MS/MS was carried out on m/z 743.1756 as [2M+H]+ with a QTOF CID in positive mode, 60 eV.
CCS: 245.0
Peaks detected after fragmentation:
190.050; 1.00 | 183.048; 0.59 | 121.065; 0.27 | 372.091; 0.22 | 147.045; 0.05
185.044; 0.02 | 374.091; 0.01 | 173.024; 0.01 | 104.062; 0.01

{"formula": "C19H17NO5S", "fragments": "372.091 C19H18NO5S+, 190.050 C10H8NO3+, 183.048 C9H11O2S+, 147.045 C9H7O2+", "smiles": "CC(NC(=O)c1cc(=O)c2ccccc2o1)c1ccc(S(C)(=O)=O)cc1"}
